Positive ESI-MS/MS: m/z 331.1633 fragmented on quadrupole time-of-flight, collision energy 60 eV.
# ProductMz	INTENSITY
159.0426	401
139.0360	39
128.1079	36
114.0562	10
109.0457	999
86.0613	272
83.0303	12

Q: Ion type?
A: [M+H]+
Q: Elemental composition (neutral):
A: C16H21F3N2O2
Q: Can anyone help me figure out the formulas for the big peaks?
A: 159.0426 C8H6F3+; 139.0360 C5H6F3O+; 86.0613 C4H8NO+
Q: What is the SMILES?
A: CC(C)NC(=O)CCCC(=O)NC(c1ccccc1)C(F)(F)F
Q: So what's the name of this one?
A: N-(propan-2-yl)-N'-(2,2,2-trifluoro-1-phenylethyl)pentanediamide
